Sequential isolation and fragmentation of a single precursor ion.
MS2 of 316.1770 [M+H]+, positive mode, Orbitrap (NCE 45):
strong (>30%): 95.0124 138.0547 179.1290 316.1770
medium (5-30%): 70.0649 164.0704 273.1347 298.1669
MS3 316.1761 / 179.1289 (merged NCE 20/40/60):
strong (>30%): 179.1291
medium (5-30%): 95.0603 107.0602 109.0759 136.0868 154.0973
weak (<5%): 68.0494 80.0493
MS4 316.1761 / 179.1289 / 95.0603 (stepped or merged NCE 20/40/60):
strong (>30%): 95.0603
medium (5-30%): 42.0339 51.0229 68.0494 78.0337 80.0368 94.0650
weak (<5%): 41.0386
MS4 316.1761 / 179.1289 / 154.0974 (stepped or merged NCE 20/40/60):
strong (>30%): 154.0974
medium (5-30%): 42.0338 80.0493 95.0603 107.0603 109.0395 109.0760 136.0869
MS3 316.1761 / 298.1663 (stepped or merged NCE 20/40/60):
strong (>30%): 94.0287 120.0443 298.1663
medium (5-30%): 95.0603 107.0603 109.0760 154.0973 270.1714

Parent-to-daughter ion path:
C16H22N5O2+, minus C7H7NO2 gives C9H15N4+, minus C4H8N2 gives C5H7N2+
C16H22N5O2+, minus H2O gives C16H20N5O+
FORMULA: C16H21N5O2
SMILES: Cc1cc(N(C)C)nc(N2CCN(C(=O)c3ccco3)CC2)n1
NAME: 2-[4-(furan-2-carbonyl)piperazin-1-yl]-N,N,6-trimethylpyrimidin-4-amine
